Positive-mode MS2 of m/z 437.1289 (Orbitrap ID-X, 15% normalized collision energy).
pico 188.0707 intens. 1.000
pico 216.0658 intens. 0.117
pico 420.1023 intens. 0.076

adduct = [M+NH4]+
formula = C19H18FN3O5S
precursor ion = C19H22FN4O5S+
fragments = 420.1023 C19H19FN3O5S+; 216.0658 C12H10NO3+; 188.0707 C11H10NO2+
smiles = Cc1ccc2c(c1)C(=O)N(C(C)C(=O)Nc1ccc(F)c(NS(C)(=O)=O)c1)C2=O
